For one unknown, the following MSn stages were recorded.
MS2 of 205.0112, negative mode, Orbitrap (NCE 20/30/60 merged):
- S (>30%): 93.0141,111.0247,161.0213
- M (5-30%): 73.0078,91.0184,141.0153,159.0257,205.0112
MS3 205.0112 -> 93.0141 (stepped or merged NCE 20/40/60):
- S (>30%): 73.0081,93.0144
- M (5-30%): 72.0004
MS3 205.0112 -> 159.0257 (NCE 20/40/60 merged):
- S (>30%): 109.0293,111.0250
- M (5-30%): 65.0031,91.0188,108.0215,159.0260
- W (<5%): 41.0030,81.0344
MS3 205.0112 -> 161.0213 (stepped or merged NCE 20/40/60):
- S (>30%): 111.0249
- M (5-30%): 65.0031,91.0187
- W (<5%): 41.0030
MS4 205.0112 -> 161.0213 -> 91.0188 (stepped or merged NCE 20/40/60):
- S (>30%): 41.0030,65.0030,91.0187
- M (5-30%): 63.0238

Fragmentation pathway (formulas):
C8H4F3O3- -(C2H2F2O3)-> C6H2F-
C8H4F3O3- -(CO2)-> C7H4F3O- -(CHF3)-> C6H3O-
1. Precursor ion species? [M-H]-
2. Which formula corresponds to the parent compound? C8H5F3O3
3. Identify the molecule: 4-(difluoromethoxy)-3-fluorobenzoic acid
4. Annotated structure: O=C(O)c1ccc(OC(F)F)c(F)c1
